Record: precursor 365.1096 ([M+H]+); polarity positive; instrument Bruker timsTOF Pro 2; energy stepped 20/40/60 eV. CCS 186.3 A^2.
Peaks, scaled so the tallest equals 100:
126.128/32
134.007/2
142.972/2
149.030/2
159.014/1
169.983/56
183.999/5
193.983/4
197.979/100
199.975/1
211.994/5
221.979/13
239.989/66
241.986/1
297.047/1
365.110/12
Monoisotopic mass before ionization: 364.1012
Candidate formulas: C12H16F3N6O2P (-0.3 ppm), C26H17Cl (+1.2 ppm), C18H21ClN2O2S (+3.0 ppm), C14H17N6O4P (-7.0 ppm), C15H17ClN6O3 (-7.5 ppm); 132 CHNOPSFCl formulas within 10 ppm
Empirical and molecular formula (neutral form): C18H21ClN2O2S
Fragment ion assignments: 239.989 C10H7ClNO2S+; 221.979 C10H5ClNOS+; 211.994 C9H7ClNOS+; 197.979 C8H5ClNOS+; 193.983 C9H5ClNS+; 183.999 C8H7ClNS+; 169.983 C7H5ClNS+; 126.128 C8H16N+
Total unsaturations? 9
Annotated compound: 2-(6-chloro-3-oxo-3,4-dihydro-2H-1,4-benzothiazin-2-yl)-N-cyclopentyl-N-cyclopropylacetamide
SMILES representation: O=C1Nc2cc(Cl)ccc2SC1CC(=O)N(C1CCCC1)C1CC1
